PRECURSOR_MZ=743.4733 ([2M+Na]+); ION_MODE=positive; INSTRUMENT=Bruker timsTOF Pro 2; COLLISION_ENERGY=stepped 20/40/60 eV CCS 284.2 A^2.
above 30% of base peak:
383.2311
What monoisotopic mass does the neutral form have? 360.2413
What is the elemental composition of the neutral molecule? C21H32N2O3
